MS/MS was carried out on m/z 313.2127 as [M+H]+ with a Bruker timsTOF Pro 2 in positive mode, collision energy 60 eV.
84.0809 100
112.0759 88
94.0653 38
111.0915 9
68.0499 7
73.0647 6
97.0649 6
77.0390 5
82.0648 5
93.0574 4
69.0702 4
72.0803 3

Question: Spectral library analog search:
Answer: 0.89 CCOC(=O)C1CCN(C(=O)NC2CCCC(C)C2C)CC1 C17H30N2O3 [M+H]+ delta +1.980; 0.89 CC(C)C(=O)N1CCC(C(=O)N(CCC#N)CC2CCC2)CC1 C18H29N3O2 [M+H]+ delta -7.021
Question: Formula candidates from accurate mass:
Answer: C9H28N8O2S (-0.5 ppm), C16H28N2O4 (+1.7 ppm), C13H29FN2O5 (-2.0 ppm), C16H31ClF2O (+7.3 ppm), C11H26F2N6O2 (-10.0 ppm); 17 CHNOPSFCl formulas within 10 ppm
Question: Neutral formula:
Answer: C16H28N2O4
Question: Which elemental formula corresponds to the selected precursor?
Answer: C16H29N2O4+
Question: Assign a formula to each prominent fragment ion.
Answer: 112.0759 C6H10NO+, 111.0915 C6H11N2+, 97.0649 C6H9O+, 94.0653 C6H8N+, 84.0809 C5H10N+, 77.0390 C6H5+, 73.0647 C4H9O+, 68.0499 C4H6N+
Question: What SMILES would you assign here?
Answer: CCC(C)(CC(=O)O)NC(=O)C1CCN(C(=O)C(C)C)CC1
